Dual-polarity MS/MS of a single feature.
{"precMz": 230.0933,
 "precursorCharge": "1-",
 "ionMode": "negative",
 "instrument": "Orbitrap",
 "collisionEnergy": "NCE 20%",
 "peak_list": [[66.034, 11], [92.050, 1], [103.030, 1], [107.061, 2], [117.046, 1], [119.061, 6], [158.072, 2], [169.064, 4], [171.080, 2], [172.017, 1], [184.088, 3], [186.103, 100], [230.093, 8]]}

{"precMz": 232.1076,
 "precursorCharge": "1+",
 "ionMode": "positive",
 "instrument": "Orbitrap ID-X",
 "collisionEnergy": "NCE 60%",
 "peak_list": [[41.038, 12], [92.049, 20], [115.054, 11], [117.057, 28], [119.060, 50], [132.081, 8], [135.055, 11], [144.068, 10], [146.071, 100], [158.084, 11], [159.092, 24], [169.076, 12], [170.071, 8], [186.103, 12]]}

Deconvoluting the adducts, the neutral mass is 231.1006 from 230.0933 as [M-H]-; 231.1003 from 232.1076 as [M+H]+.
Formula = C12H13N3O2
Fragments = from the [M-H]- precursor, 186.103 C11H12N3-, 184.088 C11H10N3-, 169.064 C10H7N3-
Smiles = Cc1cnc2c(c1)c(C1CC1)nn2CC(=O)O
